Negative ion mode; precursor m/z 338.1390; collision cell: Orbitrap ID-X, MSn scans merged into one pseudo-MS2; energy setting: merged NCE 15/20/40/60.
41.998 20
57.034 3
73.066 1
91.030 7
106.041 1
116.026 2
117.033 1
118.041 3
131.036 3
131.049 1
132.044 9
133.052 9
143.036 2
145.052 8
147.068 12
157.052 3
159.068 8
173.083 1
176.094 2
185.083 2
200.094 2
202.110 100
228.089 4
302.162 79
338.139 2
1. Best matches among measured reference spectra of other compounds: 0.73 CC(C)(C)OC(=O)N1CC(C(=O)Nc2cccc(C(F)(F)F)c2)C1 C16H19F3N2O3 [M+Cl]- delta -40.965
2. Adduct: [M+Cl]-
3. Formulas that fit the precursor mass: C15H21N5O2 (+0.2 ppm), C7H23ClFN9O (-0.7 ppm), C15H29NOS2 (+1.8 ppm), C12H22FN5O3 (-3.5 ppm), C10H21F4N5O (+4.5 ppm); 9 CHNOPSFCl formulas within 5 ppm
4. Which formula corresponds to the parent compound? C15H21N5O2
5. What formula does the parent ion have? C15H21ClN5O2-
6. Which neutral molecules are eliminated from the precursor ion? ClH (hydrogen chloride) to 302.162
7. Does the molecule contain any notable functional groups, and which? carbamate; piperazine; pyrimidine
8. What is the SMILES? N1(C(=O)OC(C)(C)C)CCN(c2ncnc3cc[nH]c23)CC1
